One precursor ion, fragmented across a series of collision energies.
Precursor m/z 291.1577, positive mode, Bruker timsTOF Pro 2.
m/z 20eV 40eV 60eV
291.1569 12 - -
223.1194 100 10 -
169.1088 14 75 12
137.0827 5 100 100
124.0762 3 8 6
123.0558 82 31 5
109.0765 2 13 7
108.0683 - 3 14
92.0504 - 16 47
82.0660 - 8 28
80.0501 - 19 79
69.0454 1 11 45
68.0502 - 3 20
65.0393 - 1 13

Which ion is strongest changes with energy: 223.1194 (C10H15N4O2+) at the low end, 137.0827 (C6H9N4+) at the high end.
{"adduct": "[M+H]+", "fragments": "223.1194 C10H15N4O2+, 169.1088 C7H13N4O+, 137.0827 C6H9N4+, 123.0558 C6H7N2O+, 108.0683 C6H8N2+, 92.0504 C6H6N+, 82.0660 C5H8N+, 80.0501 C5H6N+", "formula": "C13H18N6O2", "smiles": "COC1CN(C(=O)CCn2cccn2)CC1c1c[nH]nn1", "name": "1-[(3S,4S)-3-methoxy-4-(1H-1,2,3-triazol-4-yl)pyrrolidin-1-yl]-3-(1H-pyrazol-1-yl)propan-1-one"}
